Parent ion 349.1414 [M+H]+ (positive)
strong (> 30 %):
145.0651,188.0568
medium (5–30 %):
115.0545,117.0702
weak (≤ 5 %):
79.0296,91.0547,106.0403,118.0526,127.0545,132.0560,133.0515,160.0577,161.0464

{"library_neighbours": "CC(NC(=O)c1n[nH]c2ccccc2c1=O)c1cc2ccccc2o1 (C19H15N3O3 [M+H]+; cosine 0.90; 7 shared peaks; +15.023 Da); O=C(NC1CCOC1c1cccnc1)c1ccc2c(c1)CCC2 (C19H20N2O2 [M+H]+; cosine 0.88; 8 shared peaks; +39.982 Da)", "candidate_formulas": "C18H16N6O2 (+1.9 ppm), C23H21FS (-1.9 ppm), C12H26FO8P (-2.3 ppm), C9H23Cl2FN8O (-4.2 ppm), C20H22F2OS (-5.2 ppm); 84 CHNOPSFCl formulas within 10 ppm", "formula": "C18H16N6O2", "precursor_ion": "C18H17N6O2+", "fragments": "188.0568 C8H6N5O+, 145.0651 C10H9O+, 127.0545 C10H7+, 117.0702 C9H9+, 115.0545 C9H7+, 91.0547 C7H7+", "groups": "urea, benzene ring, furan, pyrazole, pyrimidine", "smiles": "CC(NC(=O)Nc1cnn(-c2ncccn2)c1)c1cc2ccccc2o1", "instrument": "Bruker timsTOF Pro 2", "collision_energy": "40 eV", "ccs": "188.0"}
